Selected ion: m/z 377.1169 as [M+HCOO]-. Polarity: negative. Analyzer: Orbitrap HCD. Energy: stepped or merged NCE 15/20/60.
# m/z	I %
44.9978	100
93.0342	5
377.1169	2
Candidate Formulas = C10H23ClFN4O3P (+2.0 ppm), C17H20N2O3S (-2.3 ppm), C9H22ClFN6O2S (-3.2 ppm), C14H22Cl2N4O (+4.9 ppm); 38 CHNOPSFCl formulas within 5 ppm
Formula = C17H20N2O3S
Fragments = 93.0342 C6H5O-
Smiles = CC(=O)c1ccc(CCNC(=O)NCCOc2ccccc2)s1
